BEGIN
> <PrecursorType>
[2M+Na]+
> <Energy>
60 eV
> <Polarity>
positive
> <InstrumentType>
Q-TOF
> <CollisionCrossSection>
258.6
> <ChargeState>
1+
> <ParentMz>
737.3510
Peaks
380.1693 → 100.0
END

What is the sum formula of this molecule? C18H23N5O3
Write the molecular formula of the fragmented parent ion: C36H46N10NaO6+
Formula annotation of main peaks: 380.1693 C18H23N5NaO3+
